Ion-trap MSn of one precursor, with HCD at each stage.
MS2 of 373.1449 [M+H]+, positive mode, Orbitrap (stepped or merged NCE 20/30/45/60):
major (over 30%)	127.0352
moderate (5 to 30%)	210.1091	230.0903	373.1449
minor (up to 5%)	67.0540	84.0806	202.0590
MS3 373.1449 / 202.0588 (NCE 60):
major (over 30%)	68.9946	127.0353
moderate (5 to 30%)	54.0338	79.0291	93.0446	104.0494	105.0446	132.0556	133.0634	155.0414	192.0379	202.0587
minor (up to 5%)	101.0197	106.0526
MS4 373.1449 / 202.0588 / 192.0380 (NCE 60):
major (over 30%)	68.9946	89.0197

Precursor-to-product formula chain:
C17H18F5N4+, minus C9H11F2N gives C8H7F3N3+
What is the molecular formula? C17H17F5N4. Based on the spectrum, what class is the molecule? Organoheterocyclic compounds > Piperidines > Benzylpiperidines. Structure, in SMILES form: Fc1ccc(CN2CCC(Nc3ccc(C(F)(F)F)nn3)CC2)cc1F.
